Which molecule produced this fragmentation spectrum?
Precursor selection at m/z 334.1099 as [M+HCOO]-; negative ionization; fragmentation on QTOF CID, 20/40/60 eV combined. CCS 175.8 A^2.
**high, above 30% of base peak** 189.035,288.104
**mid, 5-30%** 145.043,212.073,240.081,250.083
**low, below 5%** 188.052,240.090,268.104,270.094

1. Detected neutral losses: CH2O2 (formic acid from the adduct) to 288.104
2. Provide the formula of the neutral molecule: C16H16FNO3
3. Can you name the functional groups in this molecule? amide, alcohol, benzene ring, pyrrolidine, aryl fluoride
4. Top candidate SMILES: c1ccc2c(F)ccc(C(=O)N3CC(O)CC3CO)c2c1
